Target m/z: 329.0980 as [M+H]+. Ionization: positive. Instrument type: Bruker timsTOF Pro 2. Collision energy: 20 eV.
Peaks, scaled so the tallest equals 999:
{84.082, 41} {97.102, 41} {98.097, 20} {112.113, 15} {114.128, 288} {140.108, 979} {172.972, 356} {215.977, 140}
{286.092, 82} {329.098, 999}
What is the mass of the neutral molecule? 328.0899. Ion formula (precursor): C13H22BrN4O+. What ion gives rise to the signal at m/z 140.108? C8H14NO+. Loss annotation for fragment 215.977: C7H15N. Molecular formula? C13H21BrN4O. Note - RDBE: 5. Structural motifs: urea; pyrazole; aryl bromide. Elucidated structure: CC1CCCN(C(=O)NCc2nn(C)cc2Br)CC1.
